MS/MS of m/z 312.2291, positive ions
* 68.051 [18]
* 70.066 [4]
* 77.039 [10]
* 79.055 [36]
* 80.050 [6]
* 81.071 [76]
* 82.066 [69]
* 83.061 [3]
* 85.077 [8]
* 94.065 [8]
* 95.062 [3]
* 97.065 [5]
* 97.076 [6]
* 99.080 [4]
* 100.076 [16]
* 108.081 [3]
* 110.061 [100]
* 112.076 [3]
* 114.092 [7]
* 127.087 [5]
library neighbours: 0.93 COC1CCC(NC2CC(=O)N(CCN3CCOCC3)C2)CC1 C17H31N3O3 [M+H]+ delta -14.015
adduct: [M+H]+
formula: C16H29N3O3
fragments: 110.061 C6H8NO+, 100.076 C5H10NO+, 85.077 C4H9N2+, 82.066 C5H8N+, 81.071 C6H9+, 79.055 C6H7+, 77.039 C6H5+, 68.051 C4H6N+
diagnostic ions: 100.076 = methylene-morpholinium
smiles: O=C1CC(NC2CCCOCC2)CN1CCN1CCOCC1
name: 1-[2-(morpholin-4-yl)ethyl]-4-[(oxepan-4-yl)amino]pyrrolidin-2-one
instrument: Bruker timsTOF Pro 2
collision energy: 60 eV
ccs: 178.0
